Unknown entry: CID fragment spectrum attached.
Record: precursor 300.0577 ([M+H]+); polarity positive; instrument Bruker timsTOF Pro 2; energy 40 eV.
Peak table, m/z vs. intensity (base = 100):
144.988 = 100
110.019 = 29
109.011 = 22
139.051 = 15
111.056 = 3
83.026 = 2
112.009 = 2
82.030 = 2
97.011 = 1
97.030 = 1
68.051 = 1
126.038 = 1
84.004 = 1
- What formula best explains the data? C12H14ClN3O2S
- Tentative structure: Cc1noc(CCC(=O)NCCc2ccc(Cl)s2)n1
